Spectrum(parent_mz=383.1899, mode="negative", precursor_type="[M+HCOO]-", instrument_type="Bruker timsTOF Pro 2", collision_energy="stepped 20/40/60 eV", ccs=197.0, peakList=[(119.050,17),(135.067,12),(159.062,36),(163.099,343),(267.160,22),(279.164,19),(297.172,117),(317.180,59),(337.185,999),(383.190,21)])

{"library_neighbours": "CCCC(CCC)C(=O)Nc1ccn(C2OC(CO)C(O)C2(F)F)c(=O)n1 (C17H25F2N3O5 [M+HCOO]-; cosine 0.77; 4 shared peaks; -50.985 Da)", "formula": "C17H24F2N4O", "precursor_ion": "C18H25F2N4O3-", "fragments": "337.185 C17H23F2N4O-; 297.172 C17H21N4O-; 163.099 C8H11N4-", "name": "[6,6-difluoro-2-({[6-(pyrrolidin-1-yl)pyrimidin-4-yl]amino}methyl)spiro[3.3]heptan-2-yl]methanol", "smiles": "OCC1(CNc2cc(N3CCCC3)ncn2)CC2(CC(F)(F)C2)C1"}
